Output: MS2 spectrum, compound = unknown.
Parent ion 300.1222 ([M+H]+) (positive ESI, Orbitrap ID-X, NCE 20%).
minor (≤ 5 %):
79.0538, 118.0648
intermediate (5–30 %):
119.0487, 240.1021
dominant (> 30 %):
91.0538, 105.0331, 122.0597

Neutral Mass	299.1158
Precursor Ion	C17H18NO4+
Fragments	122.0597 C7H8NO+; 105.0331 C7H5O+; 91.0538 C7H7+
Diagnostic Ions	105.0331 = benzoyl, 91.0538 = benzyl/tropylium
Formula	C17H17NO4
Rdbe	10
Class	Benzenoids > Benzene and substituted derivatives > Benzoic acids and derivatives
Groups	ester; amide; alcohol; methoxy; benzene ring
Smiles	COC(=O)C(O)C(NC(=O)c1ccccc1)c1ccccc1
